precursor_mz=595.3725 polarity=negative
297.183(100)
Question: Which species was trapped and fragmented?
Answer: [2M-H]-
Question: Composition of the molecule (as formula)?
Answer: C15H26N2O4
Question: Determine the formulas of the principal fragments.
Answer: 297.183 C15H25N2O4-
Question: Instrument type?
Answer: Bruker timsTOF Pro 2
Question: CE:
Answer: 20/40/60 eV combined
